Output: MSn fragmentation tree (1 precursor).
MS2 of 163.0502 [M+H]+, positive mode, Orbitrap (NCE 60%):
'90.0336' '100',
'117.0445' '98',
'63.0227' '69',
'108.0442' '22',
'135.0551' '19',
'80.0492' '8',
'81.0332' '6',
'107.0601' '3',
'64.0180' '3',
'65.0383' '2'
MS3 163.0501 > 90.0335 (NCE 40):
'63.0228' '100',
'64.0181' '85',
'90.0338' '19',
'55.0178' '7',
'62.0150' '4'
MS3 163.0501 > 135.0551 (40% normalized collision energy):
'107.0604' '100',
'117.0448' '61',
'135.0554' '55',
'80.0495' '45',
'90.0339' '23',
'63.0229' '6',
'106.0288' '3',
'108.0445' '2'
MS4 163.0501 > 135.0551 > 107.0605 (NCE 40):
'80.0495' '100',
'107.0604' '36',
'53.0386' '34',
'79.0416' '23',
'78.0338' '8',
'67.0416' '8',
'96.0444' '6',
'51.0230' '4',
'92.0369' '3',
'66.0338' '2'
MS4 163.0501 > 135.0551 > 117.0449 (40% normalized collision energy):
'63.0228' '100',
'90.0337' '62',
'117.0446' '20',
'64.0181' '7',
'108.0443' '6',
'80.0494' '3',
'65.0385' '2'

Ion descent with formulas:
C8H7N2O2+ -(CO)-> C7H7N2O+ -(CO)-> C6H7N2+
C8H7N2O2+ -(CO)-> C7H7N2O+ -(H2O)-> C7H5N2+
What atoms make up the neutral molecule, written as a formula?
C8H6N2O2
What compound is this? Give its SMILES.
O=C(O)c1cc2cccn2cn1
Which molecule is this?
Pyrrolo[1,2-c]pyrimidine-3-carboxylic acid
